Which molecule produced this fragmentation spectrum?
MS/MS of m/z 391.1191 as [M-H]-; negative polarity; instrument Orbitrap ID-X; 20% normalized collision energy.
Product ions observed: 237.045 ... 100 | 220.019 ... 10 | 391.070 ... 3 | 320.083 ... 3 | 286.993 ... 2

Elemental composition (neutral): C16H20N6O4S
Structure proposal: CC(Sc1nnc(-c2ccco2)n1CCC(N)=O)C(=O)NC(=O)NC1CC1
